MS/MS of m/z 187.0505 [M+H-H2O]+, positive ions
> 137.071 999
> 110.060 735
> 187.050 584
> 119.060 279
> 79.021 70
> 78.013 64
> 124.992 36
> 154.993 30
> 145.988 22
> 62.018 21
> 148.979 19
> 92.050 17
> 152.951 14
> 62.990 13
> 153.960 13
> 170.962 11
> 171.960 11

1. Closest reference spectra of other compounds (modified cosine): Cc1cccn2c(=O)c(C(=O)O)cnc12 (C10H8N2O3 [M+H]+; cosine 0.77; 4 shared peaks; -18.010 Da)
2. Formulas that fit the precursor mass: C10H8N2O3 (+1.5 ppm), C5H11F3N2OS (-3.1 ppm), C7H9FN2O4 (-4.1 ppm), C7H12ClF3O (+4.5 ppm); 5 CHNOPSFCl formulas within 5 ppm
3. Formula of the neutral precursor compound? C10H8N2O3
4. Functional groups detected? carboxylic acid; pyridine; pyrimidine
5. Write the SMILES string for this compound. Cc1ccn2c(=O)c(C(=O)O)cnc2c1
6. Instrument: Orbitrap ID-X
7. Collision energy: NCE 20
